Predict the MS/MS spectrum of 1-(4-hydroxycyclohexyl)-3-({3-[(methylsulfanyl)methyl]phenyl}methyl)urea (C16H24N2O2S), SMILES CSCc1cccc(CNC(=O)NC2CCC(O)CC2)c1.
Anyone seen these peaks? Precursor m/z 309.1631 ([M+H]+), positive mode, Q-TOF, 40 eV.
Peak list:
79.055 | 21 C6H7+ / 81.071 | 52 C6H9+ / 96.081 | 20 C6H10N+ / 97.065 | 19 C6H9O+ / 98.097 | 49 C6H12N+ / 105.070 | 82 C8H9+ / 120.081 | 100 C8H10N+ / 163.087 | 24 C9H11N2O+
Collision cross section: 176.2
